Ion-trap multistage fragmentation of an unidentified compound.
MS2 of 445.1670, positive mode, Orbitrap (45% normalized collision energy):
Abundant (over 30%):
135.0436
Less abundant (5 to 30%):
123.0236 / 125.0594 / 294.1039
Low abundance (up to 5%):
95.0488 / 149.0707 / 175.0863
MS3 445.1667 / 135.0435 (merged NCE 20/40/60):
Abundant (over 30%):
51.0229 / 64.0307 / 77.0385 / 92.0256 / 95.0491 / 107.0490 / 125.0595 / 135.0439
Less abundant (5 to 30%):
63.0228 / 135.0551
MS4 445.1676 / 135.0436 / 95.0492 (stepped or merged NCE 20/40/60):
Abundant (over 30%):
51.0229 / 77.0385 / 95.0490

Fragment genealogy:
C25H22FN4O3+, minus C17H15FN4O gives C8H7O2+, minus C2O gives C6H7O+
What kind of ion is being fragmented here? [M+H]+. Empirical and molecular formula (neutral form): C25H21FN4O3. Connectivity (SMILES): COc1cccc(C(=O)NN=C(c2ccccc2F)c2c(C)[nH]n(-c3ccccc3)c2=O)c1.
